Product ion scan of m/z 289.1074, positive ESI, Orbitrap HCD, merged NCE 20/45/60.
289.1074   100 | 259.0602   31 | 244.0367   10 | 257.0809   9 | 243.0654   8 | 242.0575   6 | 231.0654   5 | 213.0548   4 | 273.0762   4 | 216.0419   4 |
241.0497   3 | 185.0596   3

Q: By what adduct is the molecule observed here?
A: [M+H]+
Q: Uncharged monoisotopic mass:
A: 288.0998
Q: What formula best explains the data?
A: C16H16O5
Q: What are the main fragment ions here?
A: 259.0602 C14H11O5+; 257.0809 C15H13O4+; 244.0367 C13H8O5+
Q: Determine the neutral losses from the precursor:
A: CH4O (methanol) to 257.0809
Q: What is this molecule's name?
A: Racemosin
Q: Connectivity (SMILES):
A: COc1c2c(c(OC)c3oc(=O)ccc13)OC(C)(C)C=C2
